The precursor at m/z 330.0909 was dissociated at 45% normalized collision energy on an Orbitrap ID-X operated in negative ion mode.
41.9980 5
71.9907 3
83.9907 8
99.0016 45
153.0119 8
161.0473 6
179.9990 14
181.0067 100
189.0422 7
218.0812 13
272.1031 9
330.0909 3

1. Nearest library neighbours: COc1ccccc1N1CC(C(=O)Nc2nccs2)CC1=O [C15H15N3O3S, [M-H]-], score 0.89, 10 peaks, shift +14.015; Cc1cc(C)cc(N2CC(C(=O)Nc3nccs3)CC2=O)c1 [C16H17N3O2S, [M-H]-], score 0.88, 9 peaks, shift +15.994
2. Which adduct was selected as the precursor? [M-H]-
3. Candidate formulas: C17H10FN7 (0.0 ppm), C13H15F2N3O5 (+0.6 ppm), C13H21ClF3NOS (-0.8 ppm), C10H20Cl2FN5O2 (+1.1 ppm), C16H17N3O3S (-2.7 ppm); 34 CHNOPSFCl formulas within 5 ppm
4. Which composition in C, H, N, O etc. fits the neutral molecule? C16H17N3O3S
5. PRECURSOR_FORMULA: C16H16N3O3S-
6. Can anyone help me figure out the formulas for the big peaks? 218.0812 C12H12NO3-, 181.0067 C7H5N2O2S-, 179.9990 C7H4N2O2S-, 99.0016 C3H3N2S-, 83.9907 C3H2NS-
7. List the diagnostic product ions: 41.9980 = cyanate
8. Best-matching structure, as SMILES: CCOc1ccc(N2CC(C(=O)Nc3nccs3)CC2=O)cc1
